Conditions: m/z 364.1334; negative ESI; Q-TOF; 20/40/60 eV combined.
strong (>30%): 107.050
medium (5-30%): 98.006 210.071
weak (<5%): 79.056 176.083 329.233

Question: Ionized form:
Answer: [M+HCOO]-
Question: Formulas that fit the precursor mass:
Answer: C16H21N3O2S (-0.8 ppm), C13H25ClF3NS (+1.1 ppm), C9H21N9S2 (-2.9 ppm), C13H22ClF4NO (+8.1 ppm); 43 CHNOPSFCl formulas within 10 ppm
Question: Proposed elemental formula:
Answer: C16H21N3O2S
Question: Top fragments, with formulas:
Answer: 210.071 C9H12N3OS-, 107.050 C7H7O-, 98.006 C4H4NS-, 79.056 C6H7-
Question: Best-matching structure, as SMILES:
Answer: Cc1ccc(OCC(C)NC(=O)NCc2nc(C)cs2)cc1
